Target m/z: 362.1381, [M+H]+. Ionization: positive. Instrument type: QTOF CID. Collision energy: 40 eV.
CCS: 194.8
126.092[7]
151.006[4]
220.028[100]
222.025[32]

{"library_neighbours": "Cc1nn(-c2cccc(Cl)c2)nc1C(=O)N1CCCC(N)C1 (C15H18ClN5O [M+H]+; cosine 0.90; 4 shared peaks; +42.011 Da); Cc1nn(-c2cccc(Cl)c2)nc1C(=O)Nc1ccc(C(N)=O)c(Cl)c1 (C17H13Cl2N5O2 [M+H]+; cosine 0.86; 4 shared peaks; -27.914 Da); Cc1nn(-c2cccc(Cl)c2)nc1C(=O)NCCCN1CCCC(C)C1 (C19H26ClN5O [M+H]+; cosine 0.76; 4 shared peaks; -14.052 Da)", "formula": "C17H20ClN5O2", "rdbe": "10", "smiles": "Cc1nn(-c2cccc(Cl)c2)nc1C(=O)N1CC2OCCN(C)C2C1"}
